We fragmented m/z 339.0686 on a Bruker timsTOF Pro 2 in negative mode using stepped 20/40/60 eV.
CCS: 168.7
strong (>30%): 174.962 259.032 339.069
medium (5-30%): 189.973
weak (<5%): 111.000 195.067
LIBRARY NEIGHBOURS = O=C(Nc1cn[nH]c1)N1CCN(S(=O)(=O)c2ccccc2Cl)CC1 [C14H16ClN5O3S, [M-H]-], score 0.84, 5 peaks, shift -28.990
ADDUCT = [M-H]-
CANDIDATE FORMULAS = C14H17ClN4O2S (-0.6 ppm), C9H18Cl2N8S (+1.9 ppm), C13H21ClO6S (+3.4 ppm); 110 CHNOPSFCl formulas within 10 ppm
FORMULA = C14H17ClN4O2S
FRAGMENTS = 259.032 C10H12ClN2O2S-, 189.973 C6H5ClNO2S-, 174.962 C6H4ClO2S-
SMILES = O=S(=O)(c1cccc(Cl)c1)N1CCN(Cc2cnc[nH]2)CC1
